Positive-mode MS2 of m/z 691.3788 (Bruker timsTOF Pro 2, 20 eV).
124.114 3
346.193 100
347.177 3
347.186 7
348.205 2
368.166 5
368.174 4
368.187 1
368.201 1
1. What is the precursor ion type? [2M+H]+
2. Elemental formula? C19H24FN3O2
3. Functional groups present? amide; urea; benzene ring; pyrrolidine; aryl fluoride
4. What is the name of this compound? N-{2-[(2,3,3a,4,7,7a-hexahydro-1H-isoindole-2-carbonyl)amino]ethyl}-2-(3-fluorophenyl)acetamide
5. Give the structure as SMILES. O=C(Cc1cccc(F)c1)NCCNC(=O)N1CC2CC=CCC2C1
